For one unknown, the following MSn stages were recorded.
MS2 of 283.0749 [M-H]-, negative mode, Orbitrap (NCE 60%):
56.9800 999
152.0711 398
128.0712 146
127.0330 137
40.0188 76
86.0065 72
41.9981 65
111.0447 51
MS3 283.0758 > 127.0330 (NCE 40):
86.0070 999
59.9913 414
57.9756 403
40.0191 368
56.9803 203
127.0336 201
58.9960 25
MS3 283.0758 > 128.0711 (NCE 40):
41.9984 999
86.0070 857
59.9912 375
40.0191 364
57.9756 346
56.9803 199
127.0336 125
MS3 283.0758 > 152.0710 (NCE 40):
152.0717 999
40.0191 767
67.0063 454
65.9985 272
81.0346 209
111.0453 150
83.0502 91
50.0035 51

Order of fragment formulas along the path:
C12H15N2O4S- -(C7H8O4)-> C5H7N2S-
C12H15N2O4S- -(C6H5NO2S)-> C6H10NO2-
- Empirical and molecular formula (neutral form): C12H16N2O4S
- Structure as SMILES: O=C(O)c1csc(CCNC(=O)C2CCCCO2)n1
